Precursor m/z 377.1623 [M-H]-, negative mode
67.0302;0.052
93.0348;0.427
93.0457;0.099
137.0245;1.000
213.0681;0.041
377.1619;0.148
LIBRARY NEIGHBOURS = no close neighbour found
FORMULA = C21H22N4O3
FRAGMENTS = 213.0681 C12H9N2O2-; 93.0457 C5H5N2-; 93.0348 C6H5O-; 67.0302 C3H3N2-
NAME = rac-N-[(1R,2R)-2-hydroxy-4-[(1H-pyrazol-1-yl)methyl]cyclopentyl]-2-(pyridin-3-yloxy)benzamide
SMILES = O=C(NC1CC(Cn2cccn2)CC1O)c1ccccc1Oc1cccnc1
INSTRUMENT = Bruker timsTOF Pro 2
COLLISION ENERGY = 20/40/60 eV combined
CCS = 187.6
